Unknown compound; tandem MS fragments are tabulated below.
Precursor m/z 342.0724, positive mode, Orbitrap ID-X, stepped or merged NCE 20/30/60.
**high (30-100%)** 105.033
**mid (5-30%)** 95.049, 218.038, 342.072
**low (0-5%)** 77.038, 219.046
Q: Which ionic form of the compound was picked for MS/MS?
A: [M+H]+
Q: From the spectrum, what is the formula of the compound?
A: C17H15N3OS2
Q: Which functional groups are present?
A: amide, thioether, benzene ring
Q: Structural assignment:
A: Cc1ccc(SCc2nnc(NC(=O)c3ccccc3)s2)cc1
